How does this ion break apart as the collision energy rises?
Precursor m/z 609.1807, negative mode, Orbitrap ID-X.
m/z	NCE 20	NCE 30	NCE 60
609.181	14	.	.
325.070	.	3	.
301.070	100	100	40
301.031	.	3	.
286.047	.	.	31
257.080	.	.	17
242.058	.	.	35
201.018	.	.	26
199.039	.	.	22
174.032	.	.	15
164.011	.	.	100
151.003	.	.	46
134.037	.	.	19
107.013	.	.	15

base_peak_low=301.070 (C16H13O6-); base_peak_high=164.011 (C8H4O4-)
Adduct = [M-H]-
Formula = C28H34O15
Smiles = COc1ccc(C2CC(=O)c3c(O)cc(OC4OC(COC5OC(C)C(O)C(O)C5O)C(O)C(O)C4O)cc3O2)cc1O
Name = hesperidin
